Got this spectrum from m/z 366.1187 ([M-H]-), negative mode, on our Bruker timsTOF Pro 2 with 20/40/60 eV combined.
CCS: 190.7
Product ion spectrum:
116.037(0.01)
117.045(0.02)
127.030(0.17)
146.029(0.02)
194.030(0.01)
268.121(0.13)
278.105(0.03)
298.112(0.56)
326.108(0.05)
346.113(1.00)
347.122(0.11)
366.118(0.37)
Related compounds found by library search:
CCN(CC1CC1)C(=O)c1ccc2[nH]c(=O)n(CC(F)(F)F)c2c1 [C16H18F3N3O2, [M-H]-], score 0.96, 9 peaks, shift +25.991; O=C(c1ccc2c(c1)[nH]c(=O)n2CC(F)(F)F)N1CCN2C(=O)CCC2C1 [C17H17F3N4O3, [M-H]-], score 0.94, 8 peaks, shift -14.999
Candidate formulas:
C16H16F3N5O2 (+1.0 ppm), C14H27ClN3O2PS (+2.6 ppm), C13H23ClFN5O2S (+4.0 ppm), C13H20F3N5O2S (-8.2 ppm); 88 CHNOPSFCl formulas within 10 ppm
Which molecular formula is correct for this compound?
C16H16F3N5O2
2D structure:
CC(NC(=O)c1ccc2c(c1)[nH]c(=O)n2CC(F)(F)F)c1cnn(C)c1
